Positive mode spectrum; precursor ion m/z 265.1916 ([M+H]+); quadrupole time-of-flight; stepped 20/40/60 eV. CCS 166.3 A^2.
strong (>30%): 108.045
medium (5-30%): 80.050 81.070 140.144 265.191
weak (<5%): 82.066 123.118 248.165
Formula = C15H24N2O2
Fragments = 140.144 C9H18N+; 123.118 C9H15+; 108.045 C6H6NO+; 81.070 C6H9+; 80.050 C5H6N+
Groups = amide, alcohol
Smiles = Cn1cccc1C(=O)NC(CO)CC1CCCCC1
